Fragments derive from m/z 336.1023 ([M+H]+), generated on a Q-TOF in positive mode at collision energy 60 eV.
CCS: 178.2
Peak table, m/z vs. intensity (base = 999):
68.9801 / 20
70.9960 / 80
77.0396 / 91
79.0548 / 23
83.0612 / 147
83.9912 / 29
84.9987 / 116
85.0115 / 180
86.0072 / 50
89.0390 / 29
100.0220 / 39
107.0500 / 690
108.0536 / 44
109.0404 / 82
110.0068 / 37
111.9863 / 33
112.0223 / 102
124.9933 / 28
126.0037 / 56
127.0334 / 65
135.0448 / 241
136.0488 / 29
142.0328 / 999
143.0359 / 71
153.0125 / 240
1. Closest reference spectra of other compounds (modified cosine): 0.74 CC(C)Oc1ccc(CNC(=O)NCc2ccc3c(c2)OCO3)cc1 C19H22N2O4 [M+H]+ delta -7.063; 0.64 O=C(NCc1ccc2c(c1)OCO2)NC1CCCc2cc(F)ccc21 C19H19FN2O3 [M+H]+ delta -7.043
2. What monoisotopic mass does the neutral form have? 335.0940
3. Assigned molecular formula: C15H17N3O4S
4. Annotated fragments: 142.0328 C6H8NOS+; 135.0448 C8H7O2+; 107.0500 C7H7O+
5. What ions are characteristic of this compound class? 77.0396 = phenyl
6. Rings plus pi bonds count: 9
7. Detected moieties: carboxylic acid, methoxy, urea, benzene ring, thiazole
8. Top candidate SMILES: c1cc(CNC(=O)NCc2csc(COC)n2)ccc1C(=O)O
